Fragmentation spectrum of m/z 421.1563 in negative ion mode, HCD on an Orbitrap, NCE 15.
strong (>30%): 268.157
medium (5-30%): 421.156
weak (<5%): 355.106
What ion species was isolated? [M-H]-. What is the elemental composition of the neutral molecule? C22H23ClN6O. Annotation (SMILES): Cc1cc(Nc2ccccc2)nc(N2CCN(C(=O)Nc3ccc(Cl)cc3)CC2)n1. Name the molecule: N-(4-CHLOROPHENYL)-4-[4-METHYL-6-(PHENYLAMINO)PYRIMIDIN-2-YL]PIPERAZINE-1-CARBOXAMIDE.
